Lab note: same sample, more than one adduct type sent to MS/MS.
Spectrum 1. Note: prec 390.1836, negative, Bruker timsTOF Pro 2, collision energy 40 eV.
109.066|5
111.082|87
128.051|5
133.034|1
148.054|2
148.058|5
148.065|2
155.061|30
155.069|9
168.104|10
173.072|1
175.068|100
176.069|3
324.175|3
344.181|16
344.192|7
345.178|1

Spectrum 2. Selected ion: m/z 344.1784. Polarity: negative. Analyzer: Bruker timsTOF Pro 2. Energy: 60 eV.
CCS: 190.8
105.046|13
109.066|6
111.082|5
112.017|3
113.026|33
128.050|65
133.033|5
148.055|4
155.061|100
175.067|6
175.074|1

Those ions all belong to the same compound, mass 345.1854 from 390.1836 as [M+HCOO]-, 345.1857 from 344.1784 as [M-H]-.
formula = C19H24FN3O2
fragments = from the [M-H]- precursor, 175.067 C10H8FN2-, 155.061 C10H7N2-, 133.033 C8H4FN-, 111.082 C7H11O-, 109.066 C7H9O-
name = 2-fluoro-N-[(2-hydroxy-1-methylcyclohexyl)methyl]-5-(1-methyl-1H-pyrazol-4-yl)benzamide
smiles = Cn1cc(-c2ccc(F)c(C(=O)NCC3(C)CCCCC3O)c2)cn1
